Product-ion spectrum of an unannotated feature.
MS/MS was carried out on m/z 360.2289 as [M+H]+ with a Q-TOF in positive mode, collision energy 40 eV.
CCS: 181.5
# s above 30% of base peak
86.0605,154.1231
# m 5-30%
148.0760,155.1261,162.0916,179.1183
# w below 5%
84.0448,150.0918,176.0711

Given [M+H]+, one obtains M = 360.2289 - 1.0073 = 359.2216 Da.
Taking C20H29N3O3 from the 28 candidates at 10 ppm (+2.0 ppm error, RDBE 8).
Annotated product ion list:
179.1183 C10H15N2O+, loss of C10H15NO2
162.0916 C10H12NO+, loss of C10H18N2O2
154.1231 C9H16NO+, loss of C11H14N2O2
148.0760 C9H10NO+, loss of C11H20N2O2
86.0605 C4H8NO+, loss of C16H22N2O2
Pieces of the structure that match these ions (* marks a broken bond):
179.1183 *NCCc1cccc(C(=O)NC)c1
162.0916 *CCc1cccc(C(=O)NC)c1
154.1231 *C1COCCN1C1CCCC1
148.0760 *Cc1cccc(C(=O)NC)c1
Pretty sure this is CNC(=O)c1cccc(CCNC(=O)C2COCCN2C2CCCC2)c1 - formula checks out as C20H29N3O3.
